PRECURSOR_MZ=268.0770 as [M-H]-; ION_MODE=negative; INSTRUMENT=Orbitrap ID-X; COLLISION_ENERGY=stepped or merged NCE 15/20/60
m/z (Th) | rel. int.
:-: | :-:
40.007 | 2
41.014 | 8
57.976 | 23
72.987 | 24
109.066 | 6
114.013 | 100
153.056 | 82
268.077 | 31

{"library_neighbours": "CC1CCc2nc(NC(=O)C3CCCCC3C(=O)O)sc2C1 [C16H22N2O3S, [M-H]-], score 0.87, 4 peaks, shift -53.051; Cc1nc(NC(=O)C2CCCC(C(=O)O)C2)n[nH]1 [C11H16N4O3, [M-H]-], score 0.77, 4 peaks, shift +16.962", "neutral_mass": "269.0834", "formula": "C11H15N3O3S", "groups": "carboxylic acid, amide", "smiles": "OC(=O)C1CCCCC1C(=O)Nc1nnc(C)s1"}
